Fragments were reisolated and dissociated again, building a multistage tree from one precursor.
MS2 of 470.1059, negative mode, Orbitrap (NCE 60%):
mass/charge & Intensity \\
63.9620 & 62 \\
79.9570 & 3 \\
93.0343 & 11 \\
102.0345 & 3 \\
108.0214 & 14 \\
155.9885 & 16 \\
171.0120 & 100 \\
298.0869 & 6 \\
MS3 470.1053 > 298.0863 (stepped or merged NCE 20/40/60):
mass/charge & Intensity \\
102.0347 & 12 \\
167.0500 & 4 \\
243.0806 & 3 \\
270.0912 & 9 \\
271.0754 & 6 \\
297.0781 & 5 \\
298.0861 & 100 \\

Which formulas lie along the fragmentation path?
C27H20NO5S- -(C7H8O3S)-> C20H12NO2-
Question: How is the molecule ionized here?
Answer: [M-H]-
Question: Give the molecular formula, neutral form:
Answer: C27H21NO5S
Question: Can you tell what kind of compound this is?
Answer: Naphthols and derivatives
Question: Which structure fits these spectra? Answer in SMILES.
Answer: COc1ccc(S(=O)(=O)Nc2cc(-c3c(O)ccc4ccccc34)c(O)c3ccccc23)cc1
